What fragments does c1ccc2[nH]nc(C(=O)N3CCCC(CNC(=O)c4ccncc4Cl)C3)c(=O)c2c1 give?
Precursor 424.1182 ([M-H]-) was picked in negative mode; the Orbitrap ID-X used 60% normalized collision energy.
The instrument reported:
mz,intensity,formula
41.9981,999,CNO-
111.9956,388,C5H3ClN-
116.0377,35,C7H4N2-
117.0456,29,C7H5N2-
145.0405,305,C8H5N2O-
267.1255,30,C15H15N4O-
268.1093,573,C15H14N3O2-
311.1153,276,C16H15N4O3-
